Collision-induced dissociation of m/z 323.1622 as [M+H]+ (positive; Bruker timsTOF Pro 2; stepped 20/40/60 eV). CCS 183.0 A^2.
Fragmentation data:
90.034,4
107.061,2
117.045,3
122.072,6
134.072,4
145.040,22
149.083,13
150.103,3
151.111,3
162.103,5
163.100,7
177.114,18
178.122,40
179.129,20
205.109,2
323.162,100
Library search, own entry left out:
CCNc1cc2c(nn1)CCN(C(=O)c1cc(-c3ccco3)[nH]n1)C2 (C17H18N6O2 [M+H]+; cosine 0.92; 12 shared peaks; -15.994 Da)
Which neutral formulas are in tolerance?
C11H23ClF4N4 (+0.6 ppm), C17H18N6O (+2.2 ppm), C13H23F5O3 (-5.6 ppm), C14H22N6OS (-8.2 ppm), C10H23N6O4P (+9.6 ppm); 39 CHNOPSFCl formulas within 10 ppm
Molecular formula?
C17H18N6O
Exercise: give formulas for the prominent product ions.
179.129 C9H15N4+, 177.114 C9H13N4+, 145.040 C8H5N2O+
Structural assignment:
CCNc1cc2c(nn1)CCN(C(=O)c1n[nH]c3ccccc13)C2
Library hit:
N-ethyl-6-(1H-indazole-3-carbonyl)-5H,6H,7H,8H-pyrido[4,3-c]pyridazin-3-amine
